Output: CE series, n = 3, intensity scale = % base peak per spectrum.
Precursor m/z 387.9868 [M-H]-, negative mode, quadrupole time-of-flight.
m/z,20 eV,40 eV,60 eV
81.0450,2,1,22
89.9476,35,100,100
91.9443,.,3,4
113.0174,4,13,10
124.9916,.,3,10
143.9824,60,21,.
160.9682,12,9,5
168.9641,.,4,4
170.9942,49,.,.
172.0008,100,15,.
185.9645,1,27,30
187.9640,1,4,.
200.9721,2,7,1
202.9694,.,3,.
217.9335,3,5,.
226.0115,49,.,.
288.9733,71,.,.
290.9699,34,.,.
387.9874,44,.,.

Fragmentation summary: 226.0115 C8H8N3OS2-; 172.0008 C5H6N3S2-; 160.9682 C5H3Cl2N2-; 143.9824 C4H4N2S2-; 124.9916 C5H2ClN2-
Deduce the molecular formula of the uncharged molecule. C13H13Cl2N5OS2
Structure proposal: Clc1cc(Cl)cnc1NC(=O)C(C)Sc1nnc(NC2CC2)s1
